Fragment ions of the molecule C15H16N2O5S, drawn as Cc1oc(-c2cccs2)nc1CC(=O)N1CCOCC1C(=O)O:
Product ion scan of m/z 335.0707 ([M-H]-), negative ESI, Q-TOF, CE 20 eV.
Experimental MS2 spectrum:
- abundant [over 30%]: 130.0506 222.0227
- less abundant [5 to 30%]: 178.0335 204.0119 291.0800 335.0701
Ion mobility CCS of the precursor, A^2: 254.3
